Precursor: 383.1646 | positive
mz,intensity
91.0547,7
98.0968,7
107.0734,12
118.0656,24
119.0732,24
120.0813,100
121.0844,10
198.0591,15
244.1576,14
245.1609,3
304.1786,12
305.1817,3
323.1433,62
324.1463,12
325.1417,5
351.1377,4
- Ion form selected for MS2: [M+H]+
- Formula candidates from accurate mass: C18H26N2O5S (+2.8 ppm), C20H23N4O2P (+3.8 ppm), C15H30N2O5S2 (-6.0 ppm), C13H24F2N6O3S (-6.7 ppm), C9H25F3N8OS2 (+7.4 ppm); 101 CHNOPSFCl formulas within 10 ppm
- What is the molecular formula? C18H26N2O5S
- What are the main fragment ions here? 323.1433 C16H23N2O3S+; 304.1786 C17H24N2O3+; 198.0591 C9H12NO2S+; 120.0813 C8H10N+; 119.0732 C8H9N+; 118.0656 C8H8N+; 107.0734 C7H9N+; 91.0547 C7H7+
- Key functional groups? ester, amide, methoxy, aniline nitrogen, sulfonamide, benzene ring
- Structure, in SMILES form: c1(C)ccccc1N(CC(=O)NC1(C(=O)OC)CCCCC1)S(C)(=O)=O
- Instrument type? Bruker timsTOF Pro 2
- Energy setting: 20/40/60 eV combined
- Collision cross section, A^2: 183.8
